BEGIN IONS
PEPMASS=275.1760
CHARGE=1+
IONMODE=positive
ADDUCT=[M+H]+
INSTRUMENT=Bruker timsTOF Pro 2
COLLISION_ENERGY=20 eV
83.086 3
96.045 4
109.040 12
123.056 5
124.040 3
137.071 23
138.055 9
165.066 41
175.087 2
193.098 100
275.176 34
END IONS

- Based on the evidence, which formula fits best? C16H22N2O2
- Candidate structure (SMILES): C#CCN(C(=O)c1c(CC)noc1C)C1CCCCC1
